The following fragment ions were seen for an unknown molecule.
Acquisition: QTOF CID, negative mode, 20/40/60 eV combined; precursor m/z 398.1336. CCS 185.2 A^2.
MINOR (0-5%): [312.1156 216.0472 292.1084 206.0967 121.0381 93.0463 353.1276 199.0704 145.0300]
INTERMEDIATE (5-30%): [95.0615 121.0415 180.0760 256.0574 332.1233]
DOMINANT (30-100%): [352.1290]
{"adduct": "[M+HCOO]-", "formula": "C17H18F3N3O2", "name": "1-{4-hydroxy-2-[2-(trifluoromethyl)phenyl]pyrrolidin-1-yl}-2-(1-methyl-1H-pyrazol-5-yl)ethan-1-one", "smiles": "C(=O)(Cc1ccnn1C)N1CC(O)CC1c1ccccc1C(F)(F)F"}
